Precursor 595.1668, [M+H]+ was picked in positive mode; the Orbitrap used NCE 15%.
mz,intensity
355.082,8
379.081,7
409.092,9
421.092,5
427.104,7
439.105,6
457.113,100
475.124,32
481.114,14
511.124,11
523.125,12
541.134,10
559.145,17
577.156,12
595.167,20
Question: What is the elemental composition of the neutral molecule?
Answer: C27H30O15
Question: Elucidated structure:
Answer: O=c1c(-c2ccc(O)cc2)coc2c(C3OC(CO)C(O)C(O)C3O)c(O)c(C3OC(CO)C(O)C(O)C3O)c(O)c12
Question: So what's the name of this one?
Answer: Paniculatin
